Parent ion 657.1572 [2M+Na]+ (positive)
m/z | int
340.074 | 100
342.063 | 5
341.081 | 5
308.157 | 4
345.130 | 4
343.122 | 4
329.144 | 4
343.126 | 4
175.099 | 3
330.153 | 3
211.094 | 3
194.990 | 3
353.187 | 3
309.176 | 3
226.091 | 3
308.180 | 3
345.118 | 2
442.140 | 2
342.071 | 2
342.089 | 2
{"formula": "C15H15N3O3S", "instrument": "Bruker timsTOF Pro 2", "collision_energy": "20/40/60 eV combined", "ccs": "258.3"}
